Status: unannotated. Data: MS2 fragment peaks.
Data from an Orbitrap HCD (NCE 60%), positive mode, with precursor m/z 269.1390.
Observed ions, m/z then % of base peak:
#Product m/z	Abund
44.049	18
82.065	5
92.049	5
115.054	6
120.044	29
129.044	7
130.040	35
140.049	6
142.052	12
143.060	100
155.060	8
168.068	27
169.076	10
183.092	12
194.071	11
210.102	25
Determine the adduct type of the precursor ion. [M+H]+
Formula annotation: C15H16N4O
Structure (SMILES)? CC(=O)NC(C)c1cnn(-c2ccc(C#N)cc2)c1C
